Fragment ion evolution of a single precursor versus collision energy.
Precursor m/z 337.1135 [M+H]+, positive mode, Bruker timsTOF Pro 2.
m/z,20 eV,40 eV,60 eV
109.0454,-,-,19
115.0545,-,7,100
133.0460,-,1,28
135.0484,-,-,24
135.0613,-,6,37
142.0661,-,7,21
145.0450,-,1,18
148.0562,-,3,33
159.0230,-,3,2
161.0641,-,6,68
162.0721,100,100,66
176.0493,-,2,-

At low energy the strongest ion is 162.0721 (C10H9FN+), but at high energy 115.0545 (C9H7+) outgrows it.
Empirical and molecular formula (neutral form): C15H17FN4O2S
What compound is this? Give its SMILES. CCn1cc(S(=O)(=O)NCCc2c[nH]c3ccc(F)cc23)cn1
Molecule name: 1-ethyl-N-[2-(5-fluoro-1H-indol-3-yl)ethyl]-1H-pyrazole-4-sulfonamide
